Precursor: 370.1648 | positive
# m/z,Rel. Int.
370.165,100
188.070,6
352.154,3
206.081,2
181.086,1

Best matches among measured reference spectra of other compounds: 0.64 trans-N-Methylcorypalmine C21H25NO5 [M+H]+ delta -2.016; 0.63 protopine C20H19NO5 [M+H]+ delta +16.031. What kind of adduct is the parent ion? [M+H]+. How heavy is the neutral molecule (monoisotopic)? 369.1576. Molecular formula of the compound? C21H23NO5. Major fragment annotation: 352.154 C21H22NO4+. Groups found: ketone; methoxy; tertiary amine; benzene ring. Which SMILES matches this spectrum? COc1ccc2c(c1OC)CN(C)CCc1cc3c(cc1C(=O)C2)OCO3. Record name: Allocryptopine. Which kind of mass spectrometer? Orbitrap ID-X. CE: NCE 20%.
